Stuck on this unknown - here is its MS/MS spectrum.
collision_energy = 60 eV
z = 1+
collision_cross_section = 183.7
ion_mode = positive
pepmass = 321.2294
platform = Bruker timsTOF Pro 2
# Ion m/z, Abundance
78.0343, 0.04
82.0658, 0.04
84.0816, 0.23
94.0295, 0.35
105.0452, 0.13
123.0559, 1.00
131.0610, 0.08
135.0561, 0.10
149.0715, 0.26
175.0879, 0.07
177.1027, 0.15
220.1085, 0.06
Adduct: [M+H]+
Formula: C17H28N4O2
Smiles: CCOc1cccc(N2CCC(NC(=O)N(C)C(C)C)CC2)n1
